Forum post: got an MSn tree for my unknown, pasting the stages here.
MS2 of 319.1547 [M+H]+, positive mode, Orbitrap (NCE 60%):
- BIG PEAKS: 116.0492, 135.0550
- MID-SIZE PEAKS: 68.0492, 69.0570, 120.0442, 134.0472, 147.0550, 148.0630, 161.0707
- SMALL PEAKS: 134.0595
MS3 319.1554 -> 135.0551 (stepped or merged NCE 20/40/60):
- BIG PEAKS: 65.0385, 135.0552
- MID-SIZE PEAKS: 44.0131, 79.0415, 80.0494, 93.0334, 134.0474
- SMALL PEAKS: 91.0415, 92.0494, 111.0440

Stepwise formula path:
C19H19N4O+ -(C12H12N2)-> C7H7N2O+
FORMULA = C19H18N4O
SMILES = N#Cc1cccc(CN2CCN(c3nc4ccccc4o3)CC2)c1
NAME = 3-{[4-(1,3-benzoxazol-2-yl)piperazin-1-yl]methyl}benzonitrile
